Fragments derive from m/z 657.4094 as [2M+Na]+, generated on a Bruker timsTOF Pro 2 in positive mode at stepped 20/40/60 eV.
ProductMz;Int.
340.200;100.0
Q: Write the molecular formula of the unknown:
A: C18H27N3O2
Q: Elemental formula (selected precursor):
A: C36H54N6NaO4+
